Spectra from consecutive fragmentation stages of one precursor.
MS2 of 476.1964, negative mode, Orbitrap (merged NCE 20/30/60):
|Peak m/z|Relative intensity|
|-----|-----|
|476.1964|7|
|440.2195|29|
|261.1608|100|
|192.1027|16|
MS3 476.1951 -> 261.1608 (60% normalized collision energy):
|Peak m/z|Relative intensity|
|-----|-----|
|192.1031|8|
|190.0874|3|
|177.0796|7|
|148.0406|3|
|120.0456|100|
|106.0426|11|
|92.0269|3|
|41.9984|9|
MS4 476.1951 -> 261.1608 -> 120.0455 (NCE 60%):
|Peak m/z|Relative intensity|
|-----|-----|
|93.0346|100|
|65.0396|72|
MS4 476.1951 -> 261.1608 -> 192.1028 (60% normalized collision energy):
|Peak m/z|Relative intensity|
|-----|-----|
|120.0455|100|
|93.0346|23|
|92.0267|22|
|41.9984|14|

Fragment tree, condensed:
C24H31ClN3O5- -(C9H10ClNO3)-> C15H21N2O2- -(C8H15NO)-> C7H6NO-
C24H31ClN3O5- -(C9H10ClNO3)-> C15H21N2O2- -(C4H7N)-> C11H14NO2-
Q: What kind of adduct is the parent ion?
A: [M+Cl]-
Q: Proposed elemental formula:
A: C24H31N3O5
Q: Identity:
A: N1-(3,5-DIMETHOXYPHENYL)-N3-[(3-METHOXYPHENYL)METHYL]-3-METHYLPIPERIDINE-1,3-DICARBOXAMIDE
Q: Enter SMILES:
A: COc1cccc(CNC(=O)C2(C)CCCN(C(=O)Nc3cc(OC)cc(OC)c3)C2)c1
